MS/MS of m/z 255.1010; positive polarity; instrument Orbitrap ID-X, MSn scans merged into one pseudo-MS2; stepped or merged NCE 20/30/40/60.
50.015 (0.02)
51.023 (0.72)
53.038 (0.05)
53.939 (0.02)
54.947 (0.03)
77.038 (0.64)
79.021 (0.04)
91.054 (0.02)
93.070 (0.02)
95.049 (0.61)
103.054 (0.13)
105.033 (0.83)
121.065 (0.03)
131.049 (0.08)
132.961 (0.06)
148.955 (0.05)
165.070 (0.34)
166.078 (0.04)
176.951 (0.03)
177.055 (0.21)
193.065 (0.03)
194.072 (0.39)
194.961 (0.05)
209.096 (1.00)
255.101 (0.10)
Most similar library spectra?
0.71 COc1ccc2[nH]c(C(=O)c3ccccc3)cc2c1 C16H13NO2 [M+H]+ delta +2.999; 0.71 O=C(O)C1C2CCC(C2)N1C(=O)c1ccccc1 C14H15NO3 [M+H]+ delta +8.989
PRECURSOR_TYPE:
[M+H]+
Formula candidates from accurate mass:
C10H15N4O2P (+1.8 ppm), C16H14O3 (-2.2 ppm), C11H23ClS2 (+3.0 ppm), C9H14N6OS (-4.9 ppm); 12 CHNOPSFCl formulas within 5 ppm
Formula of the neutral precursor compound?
C16H14O3
Neutral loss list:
CH2O2 (formic acid (or H2O + CO)) to 209.096; C6H6 (benzene) to 177.055
Ontology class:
Benzene and substituted derivatives / Benzophenones
Write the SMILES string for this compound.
c1ccccc1C(=O)c1cccc(C(C)C(=O)O)c1
